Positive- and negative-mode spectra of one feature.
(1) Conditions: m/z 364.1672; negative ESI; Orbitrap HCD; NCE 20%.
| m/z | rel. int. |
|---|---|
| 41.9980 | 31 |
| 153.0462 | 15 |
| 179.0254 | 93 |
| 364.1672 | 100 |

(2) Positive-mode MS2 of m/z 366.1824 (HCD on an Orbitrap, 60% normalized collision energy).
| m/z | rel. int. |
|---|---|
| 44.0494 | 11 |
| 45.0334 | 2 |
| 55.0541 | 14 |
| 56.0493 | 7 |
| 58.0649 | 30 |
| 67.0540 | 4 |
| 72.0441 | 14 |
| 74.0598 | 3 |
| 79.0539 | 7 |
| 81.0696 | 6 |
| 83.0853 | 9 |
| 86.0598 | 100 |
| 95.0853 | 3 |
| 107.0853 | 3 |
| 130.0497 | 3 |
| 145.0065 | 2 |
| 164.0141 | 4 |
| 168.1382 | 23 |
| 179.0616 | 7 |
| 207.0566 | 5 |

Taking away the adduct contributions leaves 365.1745 from 364.1672 as [M-H]-; 365.1751 from 366.1824 as [M+H]+.
Formula: C18H24FN3O4
Fragments: from the [M-H]- precursor, 41.9980 CNO-
Smiles: NC(=O)c1cc(NC(=O)N2CCOCC2C2CCCCC2O)ccc1F
